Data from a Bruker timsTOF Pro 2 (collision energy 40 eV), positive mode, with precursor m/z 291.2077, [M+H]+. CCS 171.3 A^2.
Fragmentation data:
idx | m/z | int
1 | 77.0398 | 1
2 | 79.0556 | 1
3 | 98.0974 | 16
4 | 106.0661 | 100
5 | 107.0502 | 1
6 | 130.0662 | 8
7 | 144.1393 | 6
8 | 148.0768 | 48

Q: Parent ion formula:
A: C17H27N2O2+
Q: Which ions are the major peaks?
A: 148.0768 C9H10NO+; 144.1393 C8H18NO+; 130.0662 C9H8N+; 106.0661 C7H8N+; 98.0974 C6H12N+
Q: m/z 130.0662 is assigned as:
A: C9H8N+
Q: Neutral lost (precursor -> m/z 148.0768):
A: C8H17NO
Q: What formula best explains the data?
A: C17H26N2O2
Q: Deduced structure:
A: N1(Cc2ccccc2NC(C)=O)CCC(COCC)CC1
